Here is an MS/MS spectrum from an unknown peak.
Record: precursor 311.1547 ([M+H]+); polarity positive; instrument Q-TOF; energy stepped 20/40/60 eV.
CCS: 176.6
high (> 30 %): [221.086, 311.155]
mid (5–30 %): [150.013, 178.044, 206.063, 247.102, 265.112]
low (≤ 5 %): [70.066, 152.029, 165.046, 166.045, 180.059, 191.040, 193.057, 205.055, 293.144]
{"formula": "C14H22N4O2S", "smiles": "C1CN(c2snc(C)c2C#N)CCN1CC(O)COCC"}
